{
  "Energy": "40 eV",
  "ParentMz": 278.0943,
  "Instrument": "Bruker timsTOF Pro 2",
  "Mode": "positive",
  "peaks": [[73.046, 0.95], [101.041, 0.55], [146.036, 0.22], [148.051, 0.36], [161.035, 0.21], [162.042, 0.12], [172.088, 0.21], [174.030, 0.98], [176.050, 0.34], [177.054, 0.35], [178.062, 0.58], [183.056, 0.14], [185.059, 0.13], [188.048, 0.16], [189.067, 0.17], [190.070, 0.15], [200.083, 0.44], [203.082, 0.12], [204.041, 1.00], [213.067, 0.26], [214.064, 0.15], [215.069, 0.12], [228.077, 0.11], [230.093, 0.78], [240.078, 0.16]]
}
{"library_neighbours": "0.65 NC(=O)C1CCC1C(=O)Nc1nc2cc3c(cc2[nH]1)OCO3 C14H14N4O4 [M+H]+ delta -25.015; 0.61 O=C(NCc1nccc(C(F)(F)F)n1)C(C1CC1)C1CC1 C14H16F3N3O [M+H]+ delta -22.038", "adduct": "[M+H]+", "formula": "C13H12FN3O3", "fragments": "204.041 C9H6N3O3+, 161.035 C8H5N2O2+, 148.051 C7H6N3O+, 101.041 C5H6FO+, 73.046 C4H6F+", "groups": "amide, benzene ring, imidazole", "smiles": "CC1(C(=O)Nc2nc3cc4c(cc3[nH]2)OCO4)CC1F"}
